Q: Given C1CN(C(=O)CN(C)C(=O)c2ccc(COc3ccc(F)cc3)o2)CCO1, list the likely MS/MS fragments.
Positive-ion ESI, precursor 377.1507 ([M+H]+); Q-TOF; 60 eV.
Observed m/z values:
**30-100%** 80.0260,108.0211,115.0551,135.0609,163.0562
**5-30%** 109.0460,133.0461,145.0442,146.0538,147.0604,191.0513,219.0476
**0-5%** 89.0401,94.0416,143.0472,143.0509,145.0487,149.0421,171.0374
